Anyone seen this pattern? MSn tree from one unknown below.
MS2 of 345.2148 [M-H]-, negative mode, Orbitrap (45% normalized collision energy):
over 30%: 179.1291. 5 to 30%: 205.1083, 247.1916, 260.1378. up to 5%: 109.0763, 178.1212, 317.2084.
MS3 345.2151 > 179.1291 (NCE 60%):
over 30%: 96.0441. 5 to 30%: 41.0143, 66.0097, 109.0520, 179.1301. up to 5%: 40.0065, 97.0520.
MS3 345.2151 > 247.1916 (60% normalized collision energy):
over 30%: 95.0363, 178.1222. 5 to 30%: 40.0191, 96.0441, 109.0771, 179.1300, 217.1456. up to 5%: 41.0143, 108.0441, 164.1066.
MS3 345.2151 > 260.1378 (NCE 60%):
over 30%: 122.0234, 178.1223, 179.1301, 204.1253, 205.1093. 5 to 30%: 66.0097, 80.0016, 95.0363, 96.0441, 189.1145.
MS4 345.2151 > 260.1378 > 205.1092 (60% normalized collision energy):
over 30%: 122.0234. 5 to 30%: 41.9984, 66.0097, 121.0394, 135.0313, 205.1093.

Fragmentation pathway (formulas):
C16H25N8O- -(C7H10N4O)-> C9H15N4-
C16H25N8O- -(C2H2N4O)-> C14H23N4-
Formula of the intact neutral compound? C16H26N8O
What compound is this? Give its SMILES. n1(C(C(=O)Nc2n[nH]c(CCC3CCCC3)n2)C(C)CC)cnnn1
